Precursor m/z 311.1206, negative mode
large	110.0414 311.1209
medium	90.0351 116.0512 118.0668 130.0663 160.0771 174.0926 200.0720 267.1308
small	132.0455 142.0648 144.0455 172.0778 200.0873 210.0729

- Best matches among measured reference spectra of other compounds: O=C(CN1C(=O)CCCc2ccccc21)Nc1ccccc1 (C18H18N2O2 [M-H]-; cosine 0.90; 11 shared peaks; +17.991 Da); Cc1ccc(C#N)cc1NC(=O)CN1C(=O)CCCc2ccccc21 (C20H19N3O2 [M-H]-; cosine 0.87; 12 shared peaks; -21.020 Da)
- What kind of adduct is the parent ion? [M-H]-
- Empirical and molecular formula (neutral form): C18H17FN2O2
- MS2 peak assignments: 267.1308 C17H16FN2-; 200.0720 C12H10NO2-; 174.0926 C11H12NO-; 160.0771 C10H10NO-; 144.0455 C9H6NO-; 130.0663 C9H8N-; 110.0414 C6H5FN-; 90.0351 C6H4N-
- Compound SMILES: O=C(CN1C(=O)CCCc2ccccc21)Nc1cccc(F)c1
- Instrument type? Bruker timsTOF Pro 2
- CE: 20/40/60 eV combined
- CCS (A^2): 175.0
